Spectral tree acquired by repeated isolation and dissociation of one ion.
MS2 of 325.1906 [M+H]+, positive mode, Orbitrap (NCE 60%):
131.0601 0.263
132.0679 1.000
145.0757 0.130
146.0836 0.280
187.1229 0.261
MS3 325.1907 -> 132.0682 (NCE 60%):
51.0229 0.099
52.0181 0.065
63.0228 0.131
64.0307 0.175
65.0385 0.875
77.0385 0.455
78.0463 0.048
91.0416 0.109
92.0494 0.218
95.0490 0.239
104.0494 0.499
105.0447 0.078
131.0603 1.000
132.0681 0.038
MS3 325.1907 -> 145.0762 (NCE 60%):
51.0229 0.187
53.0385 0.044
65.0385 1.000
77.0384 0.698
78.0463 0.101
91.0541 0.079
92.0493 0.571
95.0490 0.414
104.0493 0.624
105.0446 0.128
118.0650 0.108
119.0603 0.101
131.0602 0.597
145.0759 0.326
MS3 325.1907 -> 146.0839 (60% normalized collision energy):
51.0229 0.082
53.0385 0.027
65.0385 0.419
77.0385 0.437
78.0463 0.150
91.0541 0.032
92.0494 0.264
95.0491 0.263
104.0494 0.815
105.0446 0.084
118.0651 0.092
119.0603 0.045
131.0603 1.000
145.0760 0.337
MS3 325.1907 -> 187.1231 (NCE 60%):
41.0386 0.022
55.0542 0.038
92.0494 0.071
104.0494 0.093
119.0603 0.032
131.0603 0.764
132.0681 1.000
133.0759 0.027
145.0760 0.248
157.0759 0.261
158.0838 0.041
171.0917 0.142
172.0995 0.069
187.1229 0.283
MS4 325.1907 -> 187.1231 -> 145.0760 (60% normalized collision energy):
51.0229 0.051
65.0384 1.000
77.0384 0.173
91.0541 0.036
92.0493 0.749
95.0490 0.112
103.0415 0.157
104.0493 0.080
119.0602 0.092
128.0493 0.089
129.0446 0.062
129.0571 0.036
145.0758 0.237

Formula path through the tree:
C20H25N2O2+ -(C12H17O2)-> C8H8N2+
C20H25N2O2+ -(C11H16O2)-> C9H9N2+
C20H25N2O2+ -(C11H15O2)-> C9H10N2+
C20H25N2O2+ -(C8H10O2)-> C12H15N2+ -(C3H6)-> C9H9N2+
- What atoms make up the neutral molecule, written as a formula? C20H24N2O2
- Which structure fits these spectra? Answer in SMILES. CCC(C)Cn1c(COc2ccc(OC)cc2)nc2ccccc21
